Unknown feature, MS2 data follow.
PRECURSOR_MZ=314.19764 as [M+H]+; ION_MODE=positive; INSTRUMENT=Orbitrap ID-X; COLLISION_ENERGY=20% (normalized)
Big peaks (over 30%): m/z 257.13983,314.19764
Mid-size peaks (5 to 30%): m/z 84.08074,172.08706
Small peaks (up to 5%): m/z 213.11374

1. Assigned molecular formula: C17H23N5O
2. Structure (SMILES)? CN1CCN(c2nc3ccccc3nc2N2CCOCC2)CC1
